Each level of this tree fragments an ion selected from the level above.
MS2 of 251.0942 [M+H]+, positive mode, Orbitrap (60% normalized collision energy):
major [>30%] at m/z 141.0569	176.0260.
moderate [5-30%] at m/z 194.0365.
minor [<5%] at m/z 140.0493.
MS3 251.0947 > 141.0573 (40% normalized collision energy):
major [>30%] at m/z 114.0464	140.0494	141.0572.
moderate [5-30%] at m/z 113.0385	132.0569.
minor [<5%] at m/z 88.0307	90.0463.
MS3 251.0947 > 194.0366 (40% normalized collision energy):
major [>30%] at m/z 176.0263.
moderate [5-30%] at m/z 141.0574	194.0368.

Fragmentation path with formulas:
C13H16ClN2O+ -(C3H9ClNO)-> C10H7N+
C13H16ClN2O+ -(C3H7N)-> C10H9ClNO+
formula: C13H15ClN2O
name: 1-{[(5-chloroquinolin-8-yl)methyl]amino}propan-2-ol
smiles: CC(O)CNCc1ccc(Cl)c2cccnc12
